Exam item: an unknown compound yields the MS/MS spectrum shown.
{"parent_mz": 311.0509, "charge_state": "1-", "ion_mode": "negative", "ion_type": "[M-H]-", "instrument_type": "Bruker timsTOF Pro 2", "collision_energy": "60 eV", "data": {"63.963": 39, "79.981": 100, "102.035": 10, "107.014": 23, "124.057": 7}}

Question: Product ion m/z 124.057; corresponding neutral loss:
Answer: C6H5NO4S
Question: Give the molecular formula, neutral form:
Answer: C13H13FN2O4S
Question: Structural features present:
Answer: amide, sulfonamide, benzene ring, furan, aryl fluoride
Question: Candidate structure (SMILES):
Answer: Cc1oc(C(=O)N(C)c2ccc(F)cc2)cc1S(N)(=O)=O
